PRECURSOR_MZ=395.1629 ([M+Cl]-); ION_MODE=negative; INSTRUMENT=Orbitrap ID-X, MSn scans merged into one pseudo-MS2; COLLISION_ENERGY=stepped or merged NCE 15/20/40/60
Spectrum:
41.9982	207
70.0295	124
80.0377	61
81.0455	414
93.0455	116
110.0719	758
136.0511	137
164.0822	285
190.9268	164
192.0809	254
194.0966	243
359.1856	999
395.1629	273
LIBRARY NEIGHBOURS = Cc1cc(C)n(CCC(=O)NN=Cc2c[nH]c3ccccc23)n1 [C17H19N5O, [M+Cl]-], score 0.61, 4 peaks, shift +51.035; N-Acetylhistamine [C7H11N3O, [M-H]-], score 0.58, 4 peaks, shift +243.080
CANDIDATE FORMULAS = C19H30F2O2S (+0.1 ppm), C17H24F4N4 (-0.6 ppm), C14H28N6O3S (-2.4 ppm), C22H29FOS (+3.3 ppm), C22H24N4O (-4.2 ppm); 26 CHNOPSFCl formulas within 5 ppm
FORMULA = C22H24N4O
PRECURSOR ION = C22H24ClN4O-
FRAGMENTS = 359.1856 C22H23N4O-, 194.0966 C14H12N-, 192.0809 C14H10N-, 164.0822 C8H10N3O-, 136.0511 C6H6N3O-, 110.0719 C5H8N3-, 81.0455 C4H5N2-, 41.9982 CNO-
DIAGNOSTIC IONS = 41.9982 = cyanate
SMILES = C(Cc1cnc[nH]1)NC(=O)C1CN(C(c2ccccc2)c2ccccc2)C1
